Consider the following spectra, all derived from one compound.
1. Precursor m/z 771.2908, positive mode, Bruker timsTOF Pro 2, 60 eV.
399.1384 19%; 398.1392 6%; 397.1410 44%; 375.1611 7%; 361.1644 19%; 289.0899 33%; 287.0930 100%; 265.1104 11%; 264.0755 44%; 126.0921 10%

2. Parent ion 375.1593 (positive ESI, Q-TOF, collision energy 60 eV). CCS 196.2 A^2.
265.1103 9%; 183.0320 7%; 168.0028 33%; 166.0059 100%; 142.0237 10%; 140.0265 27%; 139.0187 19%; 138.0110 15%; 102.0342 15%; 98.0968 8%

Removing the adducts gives 374.1508 from 771.2908 as [2M+Na]+; 374.1520 from 375.1593 as [M+H]+.
{"formula": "C19H23ClN4O2", "fragments": "from the [2M+Na]+ precursor, 265.1104 C14H18ClN2O+; 126.0921 C7H12NO+", "smiles": "CC1CCCCN1C(=O)c1ccc(NCc2noc(C3CC3)n2)cc1Cl", "name": "3-chloro-N-[(5-cyclopropyl-1,2,4-oxadiazol-3-yl)methyl]-4-(2-methylpiperidine-1-carbonyl)aniline"}
